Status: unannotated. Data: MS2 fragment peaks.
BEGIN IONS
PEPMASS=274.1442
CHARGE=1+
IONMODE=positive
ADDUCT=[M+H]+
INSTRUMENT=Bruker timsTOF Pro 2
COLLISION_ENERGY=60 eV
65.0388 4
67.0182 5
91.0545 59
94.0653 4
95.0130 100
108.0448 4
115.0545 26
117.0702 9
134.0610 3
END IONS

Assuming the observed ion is [M+H]+, M is 274.1442 - 1.0073 = 273.1369 Da.
Entry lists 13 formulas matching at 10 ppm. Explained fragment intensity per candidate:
C16H19NO3 +1.6 ppm, 100%
C13H20FNO4 -2.6 ppm, 82%
C11H20ClN5O +4.7 ppm, 83%
C10H20N5O2P +5.4 ppm, 88%
C9H16FN7O2 +7.2 ppm, 88%
Fragment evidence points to C16H19NO3; deviation +1.6 ppm, 8 rings plus double bonds.
Going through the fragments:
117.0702 C9H9+, loss of C7H11NO3
115.0545 C9H7+, loss of C7H13NO3
108.0448 C6H6NO+, loss of C10H14O2
95.0130 C5H3O2+, loss of C11H17NO
94.0653 C6H8N+, loss of C10H12O3
91.0545 C7H7+, loss of C9H13NO3; benzyl/tropylium
67.0182 C4H3O+, loss of C12H17NO2
Putative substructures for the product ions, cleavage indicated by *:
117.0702 *CC(*)Cc1ccccc1
115.0545 *CC(*)Cc1ccccc1
95.0130 *C(=O)c1ccoc1
91.0545 *Cc1ccccc1
Identified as o1ccc(C(=O)N(C)C(COC)Cc2ccccc2)c1 (molecular formula C16H19NO3).
